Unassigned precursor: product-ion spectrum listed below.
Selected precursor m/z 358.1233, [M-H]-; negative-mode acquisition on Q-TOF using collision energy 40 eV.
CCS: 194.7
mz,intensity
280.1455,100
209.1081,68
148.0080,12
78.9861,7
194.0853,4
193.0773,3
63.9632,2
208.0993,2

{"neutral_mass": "359.1304", "precursor_ion": "C18H20N3O3S-", "fragments": "280.1455 C17H18N3O-; 209.1081 C14H13N2-; 148.0080 C4H6NO3S-", "formula": "C18H21N3O3S", "rdbe": "10", "groups": "amide, aniline nitrogen, sulfonamide, benzene ring", "smiles": "CN(CC(=O)Nc1ccc(N2CCc3ccccc32)cc1)S(C)(=O)=O"}
